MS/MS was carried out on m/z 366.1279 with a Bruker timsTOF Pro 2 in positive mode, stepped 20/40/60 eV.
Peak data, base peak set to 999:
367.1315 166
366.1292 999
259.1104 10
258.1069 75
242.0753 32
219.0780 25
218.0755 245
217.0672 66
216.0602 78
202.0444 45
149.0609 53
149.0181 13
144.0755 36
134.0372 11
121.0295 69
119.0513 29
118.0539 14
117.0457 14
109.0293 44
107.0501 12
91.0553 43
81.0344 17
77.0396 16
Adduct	[M+H]+
Formula	C20H19N3O2S
Smiles	c1ccc(-n2c(SCC3COc4ccccc4O3)nnc2C2CC2)cc1
